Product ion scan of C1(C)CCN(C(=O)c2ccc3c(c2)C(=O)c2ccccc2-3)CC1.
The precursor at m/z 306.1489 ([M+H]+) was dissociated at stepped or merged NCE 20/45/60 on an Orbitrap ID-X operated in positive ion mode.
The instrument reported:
m/z	306.1487	207.0437	151.0540	55.0540	197.0594	179.0491	83.0850	126.0907	196.0901
height	1.00	0.91	0.12	0.10	0.10	0.05	0.03	0.03	0.02
